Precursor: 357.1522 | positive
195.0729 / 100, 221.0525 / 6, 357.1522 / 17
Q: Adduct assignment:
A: [M+H]+
Q: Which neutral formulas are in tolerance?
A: C19H18F2N4O (+0.2 ppm), C11H25N4O7P (-3.3 ppm), C17H23F2N2O2P (-4.5 ppm); 38 CHNOPSFCl formulas within 5 ppm
Q: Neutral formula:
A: C19H18F2N4O
Q: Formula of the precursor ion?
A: C19H19F2N4O+
Q: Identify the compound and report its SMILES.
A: Cc1cc(NC(=O)Nc2ccc(N(C)C)cc2)c2cc(F)cc(F)c2n1
Q: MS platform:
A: Orbitrap ID-X
Q: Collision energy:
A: stepped or merged NCE 15/20/60
